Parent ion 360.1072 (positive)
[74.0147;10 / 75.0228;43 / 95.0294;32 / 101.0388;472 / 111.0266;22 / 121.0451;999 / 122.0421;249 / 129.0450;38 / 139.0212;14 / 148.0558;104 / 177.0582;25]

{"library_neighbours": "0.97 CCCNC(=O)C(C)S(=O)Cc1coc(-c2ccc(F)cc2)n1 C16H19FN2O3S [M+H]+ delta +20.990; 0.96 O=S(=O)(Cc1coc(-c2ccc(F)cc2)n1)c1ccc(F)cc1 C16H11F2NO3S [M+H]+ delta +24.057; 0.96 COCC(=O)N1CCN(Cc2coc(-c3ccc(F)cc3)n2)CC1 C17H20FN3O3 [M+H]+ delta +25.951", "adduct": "[M+H]+", "formula": "C19H18FNO3S", "fragments": "148.0558 C9H7FN+, 101.0388 C8H5+, 95.0294 C6H4F+, 75.0228 C6H3+", "smiles": "Cc1ccccc1OCCS(=O)Cc1coc(-c2ccc(F)cc2)n1", "instrument": "Bruker timsTOF Pro 2", "collision_energy": "60 eV", "ccs": "176.9"}
